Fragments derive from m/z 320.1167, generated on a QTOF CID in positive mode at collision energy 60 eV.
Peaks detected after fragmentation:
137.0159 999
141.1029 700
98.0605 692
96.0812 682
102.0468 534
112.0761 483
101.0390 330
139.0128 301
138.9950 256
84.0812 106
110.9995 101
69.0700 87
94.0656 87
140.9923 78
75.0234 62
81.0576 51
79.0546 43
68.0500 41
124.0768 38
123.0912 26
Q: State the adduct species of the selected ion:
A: [M+H]+
Q: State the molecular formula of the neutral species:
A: C16H18ClN3O2
Q: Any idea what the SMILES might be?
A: NC(=O)C1CCN(Cc2ncc(-c3ccc(Cl)cc3)o2)CC1
